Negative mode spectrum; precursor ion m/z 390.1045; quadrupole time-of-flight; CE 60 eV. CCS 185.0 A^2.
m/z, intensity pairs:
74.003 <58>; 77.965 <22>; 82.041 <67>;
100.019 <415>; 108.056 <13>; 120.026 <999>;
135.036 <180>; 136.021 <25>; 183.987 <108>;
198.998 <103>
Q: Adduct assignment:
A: [M-H]-
Q: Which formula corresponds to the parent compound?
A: C17H18FN5O3S
Q: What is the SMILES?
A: CCn1nccc1N1CCCC(NS(=O)(=O)c2ccc(F)cc2C#N)C1=O
Q: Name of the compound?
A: 2-cyano-N-[1-(1-ethyl-1H-pyrazol-5-yl)-2-oxopiperidin-3-yl]-4-fluorobenzene-1-sulfonamide
